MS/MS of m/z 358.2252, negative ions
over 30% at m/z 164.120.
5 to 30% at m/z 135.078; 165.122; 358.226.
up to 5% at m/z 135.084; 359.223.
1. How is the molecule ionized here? [M-H]-
2. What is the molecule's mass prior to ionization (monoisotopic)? 359.2321
3. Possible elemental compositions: C19H29N5O2 (+1.0 ppm), C14H30ClN9 (+3.4 ppm), C18H34ClN3O2 (-4.1 ppm); 19 CHNOPSFCl formulas within 10 ppm
4. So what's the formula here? C19H29N5O2
5. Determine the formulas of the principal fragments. 164.120 C9H14N3-; 135.078 C7H9N3-
6. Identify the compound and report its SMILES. CCN(CC)c1ccc(NC(=O)NC2CCN(C(=O)C3CC3)CC2)cn1
7. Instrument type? Bruker timsTOF Pro 2
8. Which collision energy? 20 eV
9. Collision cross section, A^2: 206.8
